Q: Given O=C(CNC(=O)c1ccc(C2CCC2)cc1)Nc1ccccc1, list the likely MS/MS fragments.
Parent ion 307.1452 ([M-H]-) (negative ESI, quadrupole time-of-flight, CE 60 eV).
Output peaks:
30-100% at m/z 92.0509 [C6H6N-].
5-30% at m/z 103.0552 [C8H7-], 142.0666 [C10H8N-].
CCS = 186.4
